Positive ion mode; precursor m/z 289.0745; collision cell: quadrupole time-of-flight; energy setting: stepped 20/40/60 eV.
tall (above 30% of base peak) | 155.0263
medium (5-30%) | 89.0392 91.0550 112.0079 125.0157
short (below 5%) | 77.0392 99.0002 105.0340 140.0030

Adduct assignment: [M+H]+. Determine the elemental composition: C15H13ClN2O2. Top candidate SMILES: COc1ccc(Cl)c(Cn2ccc(C)c(C#N)c2=O)c1.
